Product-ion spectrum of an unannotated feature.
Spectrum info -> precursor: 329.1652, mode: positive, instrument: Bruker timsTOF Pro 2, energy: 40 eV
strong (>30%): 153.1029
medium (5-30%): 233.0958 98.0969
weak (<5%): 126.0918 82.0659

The [M+H]+ assignment implies a neutral mass of 329.1652 - 1.0073 = 328.1579 Da.
Of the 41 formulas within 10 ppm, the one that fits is C14H24N4O3S (+3.1 ppm, RDBE 5).
Observed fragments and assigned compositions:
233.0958 C9H17N2O3S+, loss of C5H8N2
153.1029 C8H13N2O+, loss of C6H12N2O2S
126.0918 C7H12NO+, loss of C7H13N3O2S
98.0969 C6H12N+, loss of C8H13N3O3S
82.0659 C5H8N+, loss of C9H17N3O3S
Substructures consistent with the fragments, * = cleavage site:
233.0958 *CC1CCCCN1C(=O)CNS(C)(=O)=O
153.1029 *CC1CCCCN1C(=O)CN*
98.0969 *CC1CCCCN1*
82.0659 *C1CCCCN1*
The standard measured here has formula C14H24N4O3S and structure Cc1cc(C)n(CC2CCCCN2C(=O)CNS(C)(=O)=O)n1.
